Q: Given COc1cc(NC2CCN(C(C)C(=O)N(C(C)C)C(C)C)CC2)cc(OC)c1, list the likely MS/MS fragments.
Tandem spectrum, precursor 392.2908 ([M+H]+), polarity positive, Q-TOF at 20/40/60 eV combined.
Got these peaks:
110.0976; 9 <C7H12N+> / 154.0877; 2 <C8H12NO2+> / 176.0715; 4 <C10H10NO2+> / 190.0877; 5 <C11H12NO2+> / 191.0948; 4 <C11H13NO2+> / 206.1189; 75 <C12H16NO2+> / 239.2133; 7 <C14H27N2O+> / 263.1768; 100 <C15H23N2O2+> / 392.2925; 84 <C22H38N3O3+>.
Collision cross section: 208.3
